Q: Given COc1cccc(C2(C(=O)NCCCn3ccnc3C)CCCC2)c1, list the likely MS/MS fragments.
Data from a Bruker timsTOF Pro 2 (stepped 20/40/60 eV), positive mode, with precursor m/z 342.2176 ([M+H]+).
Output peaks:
[67.0551]=0.03 C5H7+;
[91.0551]=0.06 C7H7+;
[121.0654]=0.75 C8H9O+;
[175.1125]=0.90 C12H15O+;
[260.1653]=1.00 C16H22NO2+;
[342.2184]=0.52 C20H28N3O2+
Collision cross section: 178.6
